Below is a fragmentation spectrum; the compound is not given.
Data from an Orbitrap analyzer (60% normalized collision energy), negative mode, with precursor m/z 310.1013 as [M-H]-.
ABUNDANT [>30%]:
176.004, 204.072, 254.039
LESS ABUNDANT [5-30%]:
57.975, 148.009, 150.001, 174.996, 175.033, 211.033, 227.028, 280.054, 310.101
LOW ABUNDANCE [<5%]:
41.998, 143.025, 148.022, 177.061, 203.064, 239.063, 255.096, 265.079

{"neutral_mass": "311.1092", "formula": "C17H17N3OS", "rdbe": "11", "groups": "amide, nitrile, pyridine, thiophene", "smiles": "CCC1CCc2c(sc(NC(=O)c3ccncc3)c2C#N)C1"}
